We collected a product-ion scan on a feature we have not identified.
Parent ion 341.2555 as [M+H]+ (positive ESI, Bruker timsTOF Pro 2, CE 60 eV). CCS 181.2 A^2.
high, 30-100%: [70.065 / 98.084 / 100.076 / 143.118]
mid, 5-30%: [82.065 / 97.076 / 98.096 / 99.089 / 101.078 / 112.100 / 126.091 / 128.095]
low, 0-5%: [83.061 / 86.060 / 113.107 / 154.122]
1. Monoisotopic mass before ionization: 340.2474
2. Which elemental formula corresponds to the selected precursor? C17H33N4O3+
3. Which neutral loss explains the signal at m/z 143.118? C10H18N2O2
4. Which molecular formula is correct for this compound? C17H32N4O3
5. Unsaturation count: 4
6. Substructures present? amide, lactam, alcohol, tertiary amine, piperazine
7. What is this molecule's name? 2-[4-(2-hydroxyethyl)piperazin-1-yl]-N-[3-(2-oxoazepan-1-yl)propyl]acetamide
8. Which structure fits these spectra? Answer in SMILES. O=C(CN1CCN(CCO)CC1)NCCCN1CCCCCC1=O
